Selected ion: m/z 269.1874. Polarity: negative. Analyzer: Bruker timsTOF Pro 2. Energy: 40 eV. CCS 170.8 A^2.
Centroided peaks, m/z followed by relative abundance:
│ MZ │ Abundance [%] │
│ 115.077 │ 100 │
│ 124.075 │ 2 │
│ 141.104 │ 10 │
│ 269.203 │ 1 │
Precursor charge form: [M-H]-. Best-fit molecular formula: C14H26N2O3. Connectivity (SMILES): O=C(NCC(CC)(CC)C(=O)O)N1CCCC1(C)C. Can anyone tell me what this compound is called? 2-{[(2,2-dimethylpyrrolidine-1-carbonyl)amino]methyl}-2-ethylbutanoic acid.
